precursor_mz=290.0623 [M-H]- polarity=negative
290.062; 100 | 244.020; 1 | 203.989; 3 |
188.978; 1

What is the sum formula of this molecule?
C12H18ClNO3S
What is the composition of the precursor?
C12H17ClNO3S-
Assigned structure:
CCC(CCO)NS(=O)(=O)c1cccc(Cl)c1C
MS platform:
Orbitrap ID-X
Collision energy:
NCE 20%
